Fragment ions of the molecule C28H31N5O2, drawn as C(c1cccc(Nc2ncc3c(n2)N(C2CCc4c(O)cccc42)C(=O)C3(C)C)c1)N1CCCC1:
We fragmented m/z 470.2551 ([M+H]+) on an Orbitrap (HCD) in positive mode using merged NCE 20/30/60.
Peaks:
strong (>30%): 267.1245 [C15H15N4O+] 338.1975 [C19H24N5O+]
medium (5-30%): 145.0648 239.1297 [C14H15N4+] 252.1010 266.1169 269.1401 [C15H17N4O+] 470.2542 [C28H32N5O2+]
